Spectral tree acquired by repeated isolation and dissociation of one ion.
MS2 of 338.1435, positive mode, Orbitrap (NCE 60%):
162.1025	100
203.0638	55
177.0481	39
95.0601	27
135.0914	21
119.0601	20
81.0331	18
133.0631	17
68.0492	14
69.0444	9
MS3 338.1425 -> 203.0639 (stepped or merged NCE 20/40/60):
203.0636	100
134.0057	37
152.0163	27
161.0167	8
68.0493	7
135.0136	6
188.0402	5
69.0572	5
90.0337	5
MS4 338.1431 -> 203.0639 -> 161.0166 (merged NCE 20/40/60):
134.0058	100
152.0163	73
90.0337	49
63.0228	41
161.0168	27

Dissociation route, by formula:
C18H20N5S+ -(C7H9N3)-> C11H11N2S+ -(C3H6)-> C8H5N2S+
adduct	[M+H]+
formula	C18H19N5S
name	3-[4-(2-cyclopropylpyrimidin-4-yl)piperazin-1-yl]-1,2-benzothiazole
smiles	c1ccc2c(N3CCN(c4ccnc(C5CC5)n4)CC3)nsc2c1
